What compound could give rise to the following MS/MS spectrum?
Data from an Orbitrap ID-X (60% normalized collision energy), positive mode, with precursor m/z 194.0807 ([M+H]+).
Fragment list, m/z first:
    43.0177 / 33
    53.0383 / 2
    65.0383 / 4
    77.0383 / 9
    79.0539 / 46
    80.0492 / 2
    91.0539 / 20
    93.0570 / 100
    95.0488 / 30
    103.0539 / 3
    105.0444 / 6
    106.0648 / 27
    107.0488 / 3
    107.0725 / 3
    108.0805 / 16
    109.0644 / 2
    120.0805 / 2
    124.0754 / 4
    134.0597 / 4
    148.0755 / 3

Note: [M+H]+ assumed; M = 194.0807 - 1.0073 = 193.0734 Da.
5 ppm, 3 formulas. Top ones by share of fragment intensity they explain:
C8H13F2NS -1.3 ppm, 54%
C5H12ClN5O +2.0 ppm, 12%
C10H11NO3 -2.4 ppm, 98%
Evidence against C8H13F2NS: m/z 43.0177 is matched only by C2H3O+ from C10H11NO3.
Given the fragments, C10H11NO3 is the most plausible formula (-2.4 ppm; RDBE 6).
MS2 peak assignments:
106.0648 C7H8N+, loss of C3H4O3
95.0488 C6H7O+, loss of C4H5NO2
93.0570 C6H7N+, loss of C4H5O3
79.0539 C6H7+, loss of C4H5NO3
43.0177 C2H3O+, loss of C8H9NO2
Matched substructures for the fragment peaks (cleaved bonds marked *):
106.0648 *Nc1cc(*)ccc1C
Identity: 3-acetamido-4-methylbenzoic acid, C10H11NO3, structure CC(=O)Nc1cc(C(=O)O)ccc1C.
